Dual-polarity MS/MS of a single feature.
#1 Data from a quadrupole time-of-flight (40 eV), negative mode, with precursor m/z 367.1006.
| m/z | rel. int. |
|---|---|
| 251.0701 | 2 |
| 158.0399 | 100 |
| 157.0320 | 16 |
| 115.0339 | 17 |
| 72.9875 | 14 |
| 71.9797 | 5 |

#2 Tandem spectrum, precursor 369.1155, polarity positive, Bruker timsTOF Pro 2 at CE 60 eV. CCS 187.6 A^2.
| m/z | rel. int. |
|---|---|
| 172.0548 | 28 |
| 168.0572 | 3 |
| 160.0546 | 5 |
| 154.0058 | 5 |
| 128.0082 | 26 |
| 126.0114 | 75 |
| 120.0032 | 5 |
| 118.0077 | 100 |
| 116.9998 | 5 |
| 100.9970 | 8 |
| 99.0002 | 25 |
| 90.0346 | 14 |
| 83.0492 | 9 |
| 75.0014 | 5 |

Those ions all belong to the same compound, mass 368.1079 from 367.1006 as [M-H]-, 368.1082 from 369.1155 as [M+H]+.
FORMULA: C16H21ClN4O2S
FRAGMENTS: from the [M+H]+ precursor, 172.0548 C6H10N3OS+, 126.0114 C4H4N3S+, 118.0077 C2H4N3OS+, 90.0346 C6H4N+, 83.0492 C5H7O+
SMILES: CCCn1c(O)nnc1SC(C(=O)Nc1ccccc1Cl)C(C)C
